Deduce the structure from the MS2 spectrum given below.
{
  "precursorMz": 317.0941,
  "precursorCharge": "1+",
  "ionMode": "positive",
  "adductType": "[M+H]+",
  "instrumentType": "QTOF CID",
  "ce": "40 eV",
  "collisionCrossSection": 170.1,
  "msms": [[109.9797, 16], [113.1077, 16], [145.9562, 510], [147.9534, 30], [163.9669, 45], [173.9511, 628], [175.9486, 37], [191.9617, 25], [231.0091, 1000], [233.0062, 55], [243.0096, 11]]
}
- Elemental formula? C13H18Cl2N4O
- Which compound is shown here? 3,5-dichloro-N-methyl-N-[2-(piperazin-1-yl)ethyl]pyridine-2-carboxamide
- Any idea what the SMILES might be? C1CNCCN1CCN(C)C(=O)c1ncc(Cl)cc1Cl
